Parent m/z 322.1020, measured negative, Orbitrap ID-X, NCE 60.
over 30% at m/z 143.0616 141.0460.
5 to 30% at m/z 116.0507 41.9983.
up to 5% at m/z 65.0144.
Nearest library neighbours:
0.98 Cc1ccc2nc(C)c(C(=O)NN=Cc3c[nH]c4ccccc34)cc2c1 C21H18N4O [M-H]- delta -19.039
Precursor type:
[M-H]-
What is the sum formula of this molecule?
C18H17N3OS
Indicative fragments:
41.9983 = cyanate
How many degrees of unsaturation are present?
12
Connectivity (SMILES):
O=C(NN=Cc1c[nH]c2ccccc12)c1csc2c1CCCC2
Identity:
N'-(1H-indol-3-ylmethylene)-4,5,6,7-tetrahydro-1-benzothiophene-3-carbohydrazide
